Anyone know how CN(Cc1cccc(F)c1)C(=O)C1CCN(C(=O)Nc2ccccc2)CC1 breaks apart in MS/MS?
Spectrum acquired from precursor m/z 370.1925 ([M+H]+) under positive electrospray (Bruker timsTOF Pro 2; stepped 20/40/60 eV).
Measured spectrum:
tall, 30-100% at m/z 109.0453 [C7H6F+], 234.1293 [C14H17FNO+], 277.1353 [C15H18FN2O2+].
short, 0-5% at m/z 83.0294, 110.0602 [C6H8NO+], 112.0761 [C6H10NO+], 126.0917 [C7H12NO+], 140.0872 [C8H11FN+], 220.1135 [C13H15FNO+], 370.1922 [C21H25FN3O2+].
CCS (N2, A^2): 180.2
